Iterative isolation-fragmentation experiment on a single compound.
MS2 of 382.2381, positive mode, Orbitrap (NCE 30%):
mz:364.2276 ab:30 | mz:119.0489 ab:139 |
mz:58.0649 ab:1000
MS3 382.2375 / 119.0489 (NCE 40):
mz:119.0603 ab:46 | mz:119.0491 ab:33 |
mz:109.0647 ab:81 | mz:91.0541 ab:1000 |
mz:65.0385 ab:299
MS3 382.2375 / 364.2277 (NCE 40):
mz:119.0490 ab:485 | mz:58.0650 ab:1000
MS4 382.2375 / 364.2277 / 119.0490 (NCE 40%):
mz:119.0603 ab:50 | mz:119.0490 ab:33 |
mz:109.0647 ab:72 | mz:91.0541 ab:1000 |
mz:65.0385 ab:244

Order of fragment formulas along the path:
C24H32NO3+, minus C16H25NO2 gives C8H7O+
C24H32NO3+, minus H2O gives C24H30NO2+, minus C16H23NO gives C8H7O+
adduct	[M+H]+
formula	C24H31NO3
name	Ansofaxine
smiles	Cc1ccc(C(=O)Oc2ccc(C(CN(C)C)C3(O)CCCCC3)cc2)cc1
